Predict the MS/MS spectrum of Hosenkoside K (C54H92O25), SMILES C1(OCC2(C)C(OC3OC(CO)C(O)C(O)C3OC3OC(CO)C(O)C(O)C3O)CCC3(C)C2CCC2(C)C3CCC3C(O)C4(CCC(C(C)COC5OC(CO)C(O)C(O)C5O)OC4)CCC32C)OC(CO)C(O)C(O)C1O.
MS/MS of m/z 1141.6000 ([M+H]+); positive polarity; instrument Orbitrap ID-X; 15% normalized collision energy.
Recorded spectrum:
177.163 : 10
189.163 : 16
251.200 : 14
297.257 : 7
315.268 : 10
325.112 : 20
399.325 : 37
427.357 : 14
439.357 : 42
457.367 : 75
475.378 : 100
637.430 : 26
